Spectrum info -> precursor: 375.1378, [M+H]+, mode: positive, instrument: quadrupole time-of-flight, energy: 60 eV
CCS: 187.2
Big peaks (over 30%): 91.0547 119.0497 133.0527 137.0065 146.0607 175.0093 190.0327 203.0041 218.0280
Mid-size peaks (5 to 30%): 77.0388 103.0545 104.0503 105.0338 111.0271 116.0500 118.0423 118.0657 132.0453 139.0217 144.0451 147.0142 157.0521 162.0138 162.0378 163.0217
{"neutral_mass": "374.1300", "precursor_ion": "C19H23N2O4S+", "fragments": "218.0280 C11H8NO2S+, 190.0327 C10H8NOS+, 175.0093 C9H5NOS+", "formula": "C19H22N2O4S", "rdbe": "10", "groups": "carboxylic acid, amide, methoxy, benzene ring, piperidine, thiazole", "name": "3-{1-[2-(2-methoxyphenyl)-1,3-thiazole-4-carbonyl]piperidin-3-yl}propanoic acid", "smiles": "COc1ccccc1-c1nc(C(=O)N2CCCC(CCC(=O)O)C2)cs1"}
